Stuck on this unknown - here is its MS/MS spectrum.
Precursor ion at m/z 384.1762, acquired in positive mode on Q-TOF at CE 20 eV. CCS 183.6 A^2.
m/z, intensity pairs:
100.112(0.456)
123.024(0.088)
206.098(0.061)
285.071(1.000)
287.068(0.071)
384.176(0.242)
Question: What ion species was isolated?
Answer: [M+H]+
Question: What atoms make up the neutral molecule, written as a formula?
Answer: C18H26FN3O3S
Question: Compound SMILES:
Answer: S(=O)(=O)(NC1CCN(C(=O)c2ccccc2F)CC1)N1CCCC(C)C1
